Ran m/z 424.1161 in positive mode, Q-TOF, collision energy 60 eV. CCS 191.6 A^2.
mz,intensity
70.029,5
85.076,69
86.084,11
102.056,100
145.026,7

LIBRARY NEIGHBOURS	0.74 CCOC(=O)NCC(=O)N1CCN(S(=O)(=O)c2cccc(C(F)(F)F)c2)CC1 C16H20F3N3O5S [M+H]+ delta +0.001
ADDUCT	[M+H]+
FORMULA	C16H20F3N3O5S
FRAGMENTS	145.026 C7H4F3+, 102.056 C4H8NO2+, 86.084 C4H10N2+, 85.076 C4H9N2+, 70.029 C3H4NO+
SMILES	COC(=O)NC(C)C(=O)N1CCN(S(=O)(=O)c2cccc(C(F)(F)F)c2)CC1
